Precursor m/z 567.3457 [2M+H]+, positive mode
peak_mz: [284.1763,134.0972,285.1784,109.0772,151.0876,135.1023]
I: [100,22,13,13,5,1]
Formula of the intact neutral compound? C17H21N3O
SMILES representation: c1ccc2c(c1)CCN(C(=O)CCc1c(C)n[nH]c1C)C2
Instrument: Bruker timsTOF Pro 2
CE: stepped 20/40/60 eV
Collision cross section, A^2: 235.9
